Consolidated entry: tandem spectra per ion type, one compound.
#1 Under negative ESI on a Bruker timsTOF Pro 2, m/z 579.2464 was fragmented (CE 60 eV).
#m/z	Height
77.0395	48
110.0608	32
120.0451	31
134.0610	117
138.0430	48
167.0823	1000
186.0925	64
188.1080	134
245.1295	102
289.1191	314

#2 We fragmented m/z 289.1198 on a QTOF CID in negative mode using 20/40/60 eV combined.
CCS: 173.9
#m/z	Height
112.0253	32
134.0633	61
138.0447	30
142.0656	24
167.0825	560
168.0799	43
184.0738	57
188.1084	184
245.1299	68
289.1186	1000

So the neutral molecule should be 290.1268 from 579.2464 as [2M-H]-; 290.1271 from 289.1198 as [M-H]-.
Give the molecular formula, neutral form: C15H18N2O4. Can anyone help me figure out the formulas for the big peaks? from the [M-H]- precursor, 245.1299 C14H17N2O2-; 188.1084 C12H14NO-; 168.0799 C12H10N-; 167.0825 C8H11N2O2-. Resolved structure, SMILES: CNC(=O)C1CCCCN1C(=O)c1ccc(C(=O)O)cc1.
